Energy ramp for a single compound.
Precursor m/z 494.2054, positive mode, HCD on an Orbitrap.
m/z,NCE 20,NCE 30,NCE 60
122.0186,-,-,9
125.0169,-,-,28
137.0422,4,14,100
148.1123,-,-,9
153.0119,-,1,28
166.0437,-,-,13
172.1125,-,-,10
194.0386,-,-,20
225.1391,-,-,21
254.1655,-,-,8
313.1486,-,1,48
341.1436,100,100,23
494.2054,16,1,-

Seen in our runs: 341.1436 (C18H21N4OS+) tops the low-energy scan, 137.0422 (C8H9S+) tops the high-energy scan.
State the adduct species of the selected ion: [M+H]+
Annotated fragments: 341.1436 C18H21N4OS+, 313.1486 C17H21N4S+, 194.0386 C8H8N3OS+, 166.0437 C7H8N3S+, 153.0119 C6H5N2OS+, 137.0422 C8H9S+, 125.0169 C5H5N2S+
Provide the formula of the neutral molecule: C26H31N5OS2
Structure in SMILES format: c1(C)ccc(C)c(N2CCN(c3ccnc(SCC(=O)NCc4ccc(SC)cc4)n3)CC2)c1
